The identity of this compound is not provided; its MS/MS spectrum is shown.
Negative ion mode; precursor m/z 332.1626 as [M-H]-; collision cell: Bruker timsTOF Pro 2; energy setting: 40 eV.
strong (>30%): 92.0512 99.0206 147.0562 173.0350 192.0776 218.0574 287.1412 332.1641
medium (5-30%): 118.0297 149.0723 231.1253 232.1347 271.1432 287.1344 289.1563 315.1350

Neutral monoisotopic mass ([M-H]-): 332.1626 + 1.0073 = 333.1699 Da
Candidate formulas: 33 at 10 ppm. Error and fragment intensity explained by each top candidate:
C10H23N9O2S +1.0 ppm, 85%
C17H23N3O4 +3.1 ppm, 98%
C12H24ClN7O2 +5.6 ppm, 75%
C11H24N7O3P +6.2 ppm, 94%
C10H20FN9O3 +7.7 ppm, 87%
Fragment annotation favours C17H23N3O4, with a +3.1 ppm error and RDBE of 8.
Reading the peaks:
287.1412 C16H19N2O3-, loss of formamide (or NH3 + CO) (CH3NO)
231.1253 C14H17NO2-, loss of C3H5N2O2
218.0574 C10H8N3O3-, loss of C7H14O
192.0776 C9H10N3O2-, loss of C8H12O2
173.0350 C9H5N2O2-, loss of C8H17NO2
147.0562 C8H7N2O-, loss of C9H15NO3
118.0297 C7H4NO-, loss of C10H18N2O3
99.0206 C3H3N2O2-, loss of C14H19NO2
92.0512 C6H6N-, loss of C11H16N2O4
Match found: C17H23N3O4 / NC(=O)CNC(=O)c1ccc(NC(=O)CCC2CCCCO2)cc1
